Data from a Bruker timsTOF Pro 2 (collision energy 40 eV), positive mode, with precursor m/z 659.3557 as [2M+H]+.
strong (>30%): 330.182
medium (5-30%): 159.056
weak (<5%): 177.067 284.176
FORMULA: C18H23N3O3
PRECURSOR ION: C36H47N6O6+
FRAGMENTS: 330.182 C18H24N3O3+; 159.056 C9H7N2O+
RDBE: 9
SMILES: c1c(C(=O)N2CCCC(C(C)(C)C(=O)O)C2)ccc2c1ncn2C
NAME: 2-methyl-2-[1-(1-methyl-1H-1,3-benzodiazole-5-carbonyl)piperidin-3-yl]propanoic acid
